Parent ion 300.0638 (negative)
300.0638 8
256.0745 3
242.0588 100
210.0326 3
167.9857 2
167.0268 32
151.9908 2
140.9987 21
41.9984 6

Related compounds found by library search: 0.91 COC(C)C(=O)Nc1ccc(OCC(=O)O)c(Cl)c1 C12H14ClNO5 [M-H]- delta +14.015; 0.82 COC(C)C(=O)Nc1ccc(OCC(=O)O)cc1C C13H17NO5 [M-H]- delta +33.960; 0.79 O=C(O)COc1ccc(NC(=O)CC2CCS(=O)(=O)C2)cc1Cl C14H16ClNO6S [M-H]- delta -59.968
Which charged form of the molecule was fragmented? [M-H]-
What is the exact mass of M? 301.0717
Formulas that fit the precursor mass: C11H12FN3O6 (+0.2 ppm), C11H18ClF2NO2S (-1.4 ppm), C13H16ClNO5 (-2.1 ppm), C20H9F2N (+2.6 ppm); 23 CHNOPSFCl formulas within 5 ppm
Suggest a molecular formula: C13H16ClNO5
Key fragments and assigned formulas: 256.0745 C12H15ClNO3-, 242.0588 C11H13ClNO3-, 41.9984 CNO-
What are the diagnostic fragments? 41.9984 = cyanate
Identify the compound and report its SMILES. COC(C)(C)C(=O)Nc1ccc(OCC(=O)O)c(Cl)c1
MS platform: Orbitrap ID-X, MSn scans merged into one pseudo-MS2
Energy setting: stepped or merged NCE 15/20/30/40/60
